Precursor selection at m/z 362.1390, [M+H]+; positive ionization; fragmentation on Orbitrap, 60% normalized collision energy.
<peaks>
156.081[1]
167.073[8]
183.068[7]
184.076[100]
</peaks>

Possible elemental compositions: C22H19NO4 (+0.9 ppm), C14H20F5NO4 (+1.3 ppm), C13H28ClNO6S (-2.4 ppm); 42 CHNOPSFCl formulas within 5 ppm. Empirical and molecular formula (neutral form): C22H19NO4. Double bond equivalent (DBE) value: 14. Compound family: Benzene and substituted derivatives / Diphenylmethanes. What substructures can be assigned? ester; benzene ring; pyridine. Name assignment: bisacodyl. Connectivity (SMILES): CC(=O)Oc1ccc(C(c2ccc(OC(C)=O)cc2)c2ccccn2)cc1.
